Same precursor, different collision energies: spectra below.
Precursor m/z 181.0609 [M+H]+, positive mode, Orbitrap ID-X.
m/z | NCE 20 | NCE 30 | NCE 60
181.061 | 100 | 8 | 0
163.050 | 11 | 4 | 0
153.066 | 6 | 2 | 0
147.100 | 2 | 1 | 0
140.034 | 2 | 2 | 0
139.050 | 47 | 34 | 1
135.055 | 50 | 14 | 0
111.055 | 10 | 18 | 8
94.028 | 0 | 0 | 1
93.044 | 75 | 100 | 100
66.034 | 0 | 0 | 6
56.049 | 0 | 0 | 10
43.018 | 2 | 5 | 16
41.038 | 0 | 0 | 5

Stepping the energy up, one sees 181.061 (C8H9N2O3+) lose its lead to 93.044 (C5H5N2+).
1. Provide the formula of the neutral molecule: C8H8N2O3
2. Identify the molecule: 6-Acetamidopicolinic acid
3. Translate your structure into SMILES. CC(=O)Nc1cccc(C(=O)O)n1
